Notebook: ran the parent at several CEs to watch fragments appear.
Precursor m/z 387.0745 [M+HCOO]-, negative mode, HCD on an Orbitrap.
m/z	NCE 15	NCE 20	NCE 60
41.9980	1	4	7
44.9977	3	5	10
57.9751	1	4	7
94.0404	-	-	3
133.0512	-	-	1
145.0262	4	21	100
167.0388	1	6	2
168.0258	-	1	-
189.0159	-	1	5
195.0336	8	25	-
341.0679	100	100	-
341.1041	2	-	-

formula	C14H13F3N4OS
smiles	Cc1nnc(N2CC(NC(=O)c3ccccc3C(F)(F)F)C2)s1
